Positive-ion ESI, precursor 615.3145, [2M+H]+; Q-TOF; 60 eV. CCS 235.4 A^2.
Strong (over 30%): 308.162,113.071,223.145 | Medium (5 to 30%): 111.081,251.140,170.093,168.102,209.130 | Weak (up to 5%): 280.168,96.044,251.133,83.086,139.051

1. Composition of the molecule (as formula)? C15H21N3O4
2. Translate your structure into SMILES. CC(C)C1(C)CC(=O)N(Cc2cc(=O)n(C)c(=O)n2C)C1=O
